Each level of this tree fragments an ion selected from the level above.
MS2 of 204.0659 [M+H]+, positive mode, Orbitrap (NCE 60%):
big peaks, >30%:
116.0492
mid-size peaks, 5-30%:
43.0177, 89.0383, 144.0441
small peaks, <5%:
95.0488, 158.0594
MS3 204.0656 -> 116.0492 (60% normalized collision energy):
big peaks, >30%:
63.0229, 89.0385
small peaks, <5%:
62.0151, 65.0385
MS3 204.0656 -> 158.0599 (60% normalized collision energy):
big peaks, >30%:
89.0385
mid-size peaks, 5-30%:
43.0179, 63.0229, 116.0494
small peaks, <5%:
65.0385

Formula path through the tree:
C11H10NO3+ -(C3H4O3)-> C8H6N+
C11H10NO3+ -(CH2O2)-> C10H8NO+
Deduce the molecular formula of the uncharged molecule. C11H9NO3
Molecular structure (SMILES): Cc1oc(-c2ccccc2)nc1C(=O)O
